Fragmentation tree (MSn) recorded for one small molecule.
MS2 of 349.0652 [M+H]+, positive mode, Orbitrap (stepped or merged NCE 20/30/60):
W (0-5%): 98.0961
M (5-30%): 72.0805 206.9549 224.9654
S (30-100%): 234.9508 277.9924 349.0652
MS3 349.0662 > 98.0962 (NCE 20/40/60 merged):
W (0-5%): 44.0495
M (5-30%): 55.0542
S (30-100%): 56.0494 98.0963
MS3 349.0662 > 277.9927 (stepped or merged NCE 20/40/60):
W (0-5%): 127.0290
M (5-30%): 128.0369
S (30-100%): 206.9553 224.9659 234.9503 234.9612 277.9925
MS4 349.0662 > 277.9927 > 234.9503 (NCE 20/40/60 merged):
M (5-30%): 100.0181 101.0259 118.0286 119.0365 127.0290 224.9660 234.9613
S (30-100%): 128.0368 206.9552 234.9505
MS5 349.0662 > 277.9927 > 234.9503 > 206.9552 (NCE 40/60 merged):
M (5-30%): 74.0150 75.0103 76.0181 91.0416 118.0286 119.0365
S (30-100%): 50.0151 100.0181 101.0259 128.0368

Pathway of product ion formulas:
C15H18BrN4O+ -(C9H6BrN3O)-> C6H12N+
C15H18BrN4O+ -(C4H9N)-> C11H9BrN3O+ -(C2H5N)-> C9H4BrN2O+ -(CO)-> C8H4BrN2+
FORMULA: C15H17BrN4O
SMILES: O=C(NCCN1CCCC1)c1cc(Br)c2nccnc2c1
